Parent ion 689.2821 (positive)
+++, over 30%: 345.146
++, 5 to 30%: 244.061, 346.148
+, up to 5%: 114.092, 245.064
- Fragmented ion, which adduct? [2M+H]+
- Molecular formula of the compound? C18H20N2O5
- Formula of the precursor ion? C36H41N4O10+
- Note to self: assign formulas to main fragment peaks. 345.146 C18H21N2O5+, 244.061 C13H10NO4+
- Identify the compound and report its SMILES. CC(=O)N(Cc1ccc(NC(=O)c2cc(C(=O)O)co2)cc1)C(C)C
- MS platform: Bruker timsTOF Pro 2
- Energy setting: 20 eV
- Collision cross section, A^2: 262.5
